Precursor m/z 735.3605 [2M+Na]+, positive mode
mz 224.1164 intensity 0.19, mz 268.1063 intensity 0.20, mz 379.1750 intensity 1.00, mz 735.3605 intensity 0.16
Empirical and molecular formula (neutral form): C19H24N4O3
Which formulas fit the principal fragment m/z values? 379.1750 C19H24N4NaO3+; 224.1164 C12H15N3Na+
Compound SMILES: Cc1nc(C(=O)N2CCCCC2C(=O)O)nn1-c1ccccc1C(C)C
So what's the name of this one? (2R)-1-{5-methyl-1-[2-(propan-2-yl)phenyl]-1H-1,2,4-triazole-3-carbonyl}piperidine-2-carboxylic acid
MS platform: Bruker timsTOF Pro 2
Collision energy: stepped 20/40/60 eV
Collision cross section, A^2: 273.2
